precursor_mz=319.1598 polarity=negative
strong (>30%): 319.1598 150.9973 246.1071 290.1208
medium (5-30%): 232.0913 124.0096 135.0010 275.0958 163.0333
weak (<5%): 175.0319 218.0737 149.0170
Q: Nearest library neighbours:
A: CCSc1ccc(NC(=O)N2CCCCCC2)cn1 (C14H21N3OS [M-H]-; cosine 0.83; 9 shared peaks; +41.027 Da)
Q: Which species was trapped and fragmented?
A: [M-H]-
Q: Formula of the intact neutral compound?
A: C16H24N4OS
Q: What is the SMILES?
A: CCSc1ccc(NC(=O)N2CCC3CCC(C2)N3C)cn1
Q: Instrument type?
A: Bruker timsTOF Pro 2
Q: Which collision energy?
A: 20/40/60 eV combined
Q: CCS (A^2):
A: 183.8
